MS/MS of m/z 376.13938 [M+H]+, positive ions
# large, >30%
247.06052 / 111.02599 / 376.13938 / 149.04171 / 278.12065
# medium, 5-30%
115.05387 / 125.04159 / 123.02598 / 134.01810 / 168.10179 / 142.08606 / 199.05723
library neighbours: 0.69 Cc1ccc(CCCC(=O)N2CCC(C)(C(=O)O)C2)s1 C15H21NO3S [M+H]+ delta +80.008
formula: C20H25NO2S2
precursor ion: C20H26NO2S2+
fragments: 278.12065 C15H20NO2S+, 247.06052 C14H15S2+, 149.04171 C9H9S+
class: Piperidines / Piperidinecarboxylic acids and derivatives
name: tiagabine
smiles: C1CCC(C(=O)O)CN1CCC=C(c1sccc1C)c1sccc1C
instrument: Orbitrap ID-X
collision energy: merged NCE 20/30/60
